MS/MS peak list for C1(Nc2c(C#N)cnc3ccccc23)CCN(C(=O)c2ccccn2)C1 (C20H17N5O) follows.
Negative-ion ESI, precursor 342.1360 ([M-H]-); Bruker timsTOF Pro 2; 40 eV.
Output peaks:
(342.1353 : 16) C20H16N5O-, (314.1044 : 4) C18H12N5O-, (296.0939 : 30) C18H10N5-, (235.0629 : 4) C13H7N4O-, (208.0880 : 7) C13H10N3-, (192.0569 : 3) C12H6N3-, (168.0566 : 100) C10H6N3-, (167.0611 : 9) C11H7N2-, (166.0405 : 11) C10H4N3-, (153.0457 : 3) C10H5N2-, (135.0563 : 3) C7H7N2O-, (133.0400 : 2) C7H5N2O-
